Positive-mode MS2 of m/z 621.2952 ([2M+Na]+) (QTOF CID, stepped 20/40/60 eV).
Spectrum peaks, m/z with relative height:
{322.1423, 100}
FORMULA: C18H21NO3
FRAGMENTS: 322.1423 C18H21NNaO3+
